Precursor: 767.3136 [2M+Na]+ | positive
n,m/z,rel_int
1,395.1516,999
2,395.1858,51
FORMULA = C19H24N4O2S
PRECURSOR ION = C38H48N8NaO4S2+
INSTRUMENT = Bruker timsTOF Pro 2
COLLISION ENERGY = 20 eV
CCS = 269.5
